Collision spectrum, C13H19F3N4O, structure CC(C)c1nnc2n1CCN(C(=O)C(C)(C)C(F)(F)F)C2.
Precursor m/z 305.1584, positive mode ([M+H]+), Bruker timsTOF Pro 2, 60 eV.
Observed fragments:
m/z|I(rel)|assignment
70.065|6|C4H8N+
71.029|31|C4H4F+
91.036|100|C4H5F2+
96.056|5|C4H6N3+
109.064|4|C7H9O+
110.072|9|
111.080|14|C7H11O+
122.072|9|C6H8N3+
123.067|2|C5H7N4+
123.080|5|
124.087|20|C6H10N3+
125.094|10|
136.087|5|C7H10N3+
138.103|39|
151.098|8|C7H11N4+
165.114|17|C8H13N4+
CCS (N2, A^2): 164.6
